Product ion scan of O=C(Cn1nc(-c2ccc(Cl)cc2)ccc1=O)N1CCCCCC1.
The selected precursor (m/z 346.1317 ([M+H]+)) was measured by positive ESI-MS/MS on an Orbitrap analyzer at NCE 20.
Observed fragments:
high [> 30 %]: [100.112 [C6H14N+] / 247.027 [C12H8ClN2O2+]]
mid [5–30 %]: [219.032 [C11H8ClN2O+] / 346.132 [C18H21ClN3O2+]]
